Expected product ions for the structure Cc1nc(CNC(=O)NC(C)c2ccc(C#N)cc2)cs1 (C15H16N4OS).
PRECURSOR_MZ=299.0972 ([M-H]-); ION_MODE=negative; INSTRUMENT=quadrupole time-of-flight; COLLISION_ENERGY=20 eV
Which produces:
127.034; 999 / 102.038; 267 / 171.060; 116 / 102.036; 87 / 171.054; 55
